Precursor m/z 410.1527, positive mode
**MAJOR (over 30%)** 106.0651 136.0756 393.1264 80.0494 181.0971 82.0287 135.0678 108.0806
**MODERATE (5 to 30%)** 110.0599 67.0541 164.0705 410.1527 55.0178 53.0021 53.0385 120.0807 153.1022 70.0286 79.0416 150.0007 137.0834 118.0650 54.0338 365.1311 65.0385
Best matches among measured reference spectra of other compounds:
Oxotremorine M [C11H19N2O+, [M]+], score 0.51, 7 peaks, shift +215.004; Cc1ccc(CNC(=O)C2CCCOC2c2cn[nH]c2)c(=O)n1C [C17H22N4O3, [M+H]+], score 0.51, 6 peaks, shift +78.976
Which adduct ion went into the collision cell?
[M+H]+
Possible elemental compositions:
C22H23N3O3S (-1.4 ppm), C15H20FN9O2S (+2.3 ppm), C22H26ClF2NS (+2.9 ppm), C17H26F3N3OS2 (-3.7 ppm), C22H21ClFN5 (-3.7 ppm); 74 CHNOPSFCl formulas within 5 ppm
Which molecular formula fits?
C22H23N3O3S
For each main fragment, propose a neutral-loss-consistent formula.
393.1264 C22H21N2O3S+; 136.0756 C8H10NO+; 106.0651 C7H8N+
What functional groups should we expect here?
amide; imide; tertiary amine; benzene ring; piperidine
Report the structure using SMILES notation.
NC(=O)C1CCN(C2CC(=O)N(c3ccccc3Sc3ccccc3)C2=O)CC1
Which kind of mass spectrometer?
Orbitrap ID-X, MSn scans merged into one pseudo-MS2
CE:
merged NCE 20/30/40/60
